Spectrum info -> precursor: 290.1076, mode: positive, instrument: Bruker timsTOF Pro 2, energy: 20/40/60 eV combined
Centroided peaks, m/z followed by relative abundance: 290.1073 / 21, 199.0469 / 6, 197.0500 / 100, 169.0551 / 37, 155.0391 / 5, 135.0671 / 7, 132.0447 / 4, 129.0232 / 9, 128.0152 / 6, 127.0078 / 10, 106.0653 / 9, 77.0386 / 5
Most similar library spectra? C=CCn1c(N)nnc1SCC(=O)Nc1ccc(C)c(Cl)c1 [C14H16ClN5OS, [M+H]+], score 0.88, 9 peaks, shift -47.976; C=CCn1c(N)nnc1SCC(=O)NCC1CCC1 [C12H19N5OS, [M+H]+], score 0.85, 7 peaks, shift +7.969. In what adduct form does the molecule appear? [M+H]+. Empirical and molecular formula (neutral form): C13H15N5OS. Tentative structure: C=CCn1c(N)nnc1SCC(=O)Nc1ccccc1.
